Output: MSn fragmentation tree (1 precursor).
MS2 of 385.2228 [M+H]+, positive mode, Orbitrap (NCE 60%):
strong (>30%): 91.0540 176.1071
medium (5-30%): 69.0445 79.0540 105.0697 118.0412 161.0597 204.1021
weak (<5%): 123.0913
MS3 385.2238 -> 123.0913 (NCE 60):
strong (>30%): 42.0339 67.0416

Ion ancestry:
C21H29N4O3+ -(C14H18N2O3)-> C7H11N2+
Molecular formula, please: C21H28N4O3. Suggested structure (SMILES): O=C(c1ccc(CNC2CC(Cn3cccn3)CC2O)cc1)N1CCOCC1.
